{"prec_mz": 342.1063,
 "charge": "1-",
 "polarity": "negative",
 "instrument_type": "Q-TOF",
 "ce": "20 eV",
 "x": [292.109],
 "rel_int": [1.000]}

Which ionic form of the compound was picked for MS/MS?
[M-H]-
Monoisotopic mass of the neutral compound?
343.1132
Candidate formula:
C18H15F2N3O2
Formula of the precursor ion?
C18H14F2N3O2-
What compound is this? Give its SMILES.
O=C(NCc1ccc(-n2cccn2)cc1)c1ccccc1OC(F)F
